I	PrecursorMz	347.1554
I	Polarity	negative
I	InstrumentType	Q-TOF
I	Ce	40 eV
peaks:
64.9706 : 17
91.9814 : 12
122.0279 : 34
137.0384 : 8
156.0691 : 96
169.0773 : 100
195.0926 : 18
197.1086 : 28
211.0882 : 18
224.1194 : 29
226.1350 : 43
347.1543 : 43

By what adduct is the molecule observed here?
[M-H]-
Give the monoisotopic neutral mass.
348.1620
Parent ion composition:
C17H23N4O2S-
Annotated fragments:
226.1350 C14H16N3-, 169.0773 C11H9N2-, 156.0691 C10H8N2-
The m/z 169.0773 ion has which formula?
C11H9N2-
To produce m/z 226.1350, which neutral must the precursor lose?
C3H7NO2S
Molecular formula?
C17H24N4O2S
From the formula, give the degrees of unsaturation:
8
Groups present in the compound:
sulfonamide, benzene ring, piperidine, imidazole
So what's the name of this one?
N-ethyl-N-methyl-3-(4-phenyl-1H-imidazol-2-yl)piperidine-1-sulfonamide
What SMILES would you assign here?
CCN(C)S(=O)(=O)N1CCCC(c2nc(-c3ccccc3)c[nH]2)C1
